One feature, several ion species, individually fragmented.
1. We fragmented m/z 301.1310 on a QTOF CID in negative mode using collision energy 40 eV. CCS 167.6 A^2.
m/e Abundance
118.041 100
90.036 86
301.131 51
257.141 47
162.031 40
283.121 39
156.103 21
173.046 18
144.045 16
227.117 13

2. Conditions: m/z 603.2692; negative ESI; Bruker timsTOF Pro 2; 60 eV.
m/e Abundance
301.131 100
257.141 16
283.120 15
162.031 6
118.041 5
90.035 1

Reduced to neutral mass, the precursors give 302.1383 from 301.1310 as [M-H]-, 302.1382 from 603.2692 as [2M-H]-.
What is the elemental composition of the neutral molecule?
C15H18N4O3
Give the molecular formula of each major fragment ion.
from the [2M-H]- precursor, 301.131 C15H17N4O3-; 283.120 C15H15N4O2-; 257.141 C14H17N4O-; 118.041 C6H4N3-
Identify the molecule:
3-[1-(1H-1,2,3-benzotriazole-5-carbonyl)piperidin-2-yl]propanoic acid
Translate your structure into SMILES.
O=C(O)CCC1CCCCN1C(=O)c1ccc2[nH]nnc2c1
